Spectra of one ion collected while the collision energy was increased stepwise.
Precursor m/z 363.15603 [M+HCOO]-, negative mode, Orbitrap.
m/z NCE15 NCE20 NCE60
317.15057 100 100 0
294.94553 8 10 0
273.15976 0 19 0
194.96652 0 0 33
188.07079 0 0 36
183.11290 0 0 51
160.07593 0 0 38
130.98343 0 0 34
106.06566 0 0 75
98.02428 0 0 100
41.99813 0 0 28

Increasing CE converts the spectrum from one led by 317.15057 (C17H21N2O4-) to one led by 98.02428 (C4H4NO2-).
Fragments: 317.15057 C17H21N2O4-, 273.15976 C16H21N2O2-, 188.07079 C11H10NO2-, 183.11290 C9H15N2O2-, 160.07593 C10H10NO-, 106.06566 C7H8N-, 98.02428 C4H4NO2-, 41.99813 CNO-
Formula: C17H22N2O4
Smiles: C(C)(C)CN1CC(C(=O)Nc2ccc(C)c(C(=O)O)c2)CC1=O
